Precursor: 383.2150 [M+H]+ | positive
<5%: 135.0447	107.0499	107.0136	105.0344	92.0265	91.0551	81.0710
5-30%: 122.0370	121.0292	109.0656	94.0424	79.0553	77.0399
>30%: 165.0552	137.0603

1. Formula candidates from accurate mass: C20H28F2N2O3 (+2.4 ppm), C21H35O2PS (-4.7 ppm), C12H30N8O4S (-8.8 ppm); 55 CHNOPSFCl formulas within 10 ppm
2. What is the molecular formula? C20H28F2N2O3
3. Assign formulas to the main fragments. 165.0552 C9H9O3+
4. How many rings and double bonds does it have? 7
5. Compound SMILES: C1CC(NC(C)C2CC(F)(F)C2)CCN1C(=O)c1ccc(OC)c(OC)c1
6. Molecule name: N-[1-(3,3-difluorocyclobutyl)ethyl]-1-(3,4-dimethoxybenzoyl)piperidin-4-amine
7. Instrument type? Bruker timsTOF Pro 2
8. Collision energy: 60 eV
9. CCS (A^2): 192.1
